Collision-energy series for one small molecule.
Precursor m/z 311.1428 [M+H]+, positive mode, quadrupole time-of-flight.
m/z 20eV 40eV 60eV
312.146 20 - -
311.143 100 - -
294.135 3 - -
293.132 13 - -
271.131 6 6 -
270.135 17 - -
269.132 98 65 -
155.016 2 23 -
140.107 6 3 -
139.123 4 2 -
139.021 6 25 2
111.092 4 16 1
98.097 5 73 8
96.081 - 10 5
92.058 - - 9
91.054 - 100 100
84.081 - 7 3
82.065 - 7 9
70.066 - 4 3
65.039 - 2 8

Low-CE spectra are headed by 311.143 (C15H23N2O3S+); high-CE spectra are headed by 91.054 (C7H7+).
Q: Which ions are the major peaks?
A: 293.132 C15H21N2O2S+, 269.132 C13H21N2O2S+, 155.016 C7H7O2S+, 139.021 C7H7OS+, 111.092 C6H11N2+, 98.097 C6H12N+, 96.081 C6H10N+, 91.054 C7H7+
Q: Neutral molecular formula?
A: C15H22N2O3S
Q: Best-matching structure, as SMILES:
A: C1C(CNS(=O)(=O)c2ccc(C)cc2)CCCN1C(C)=O
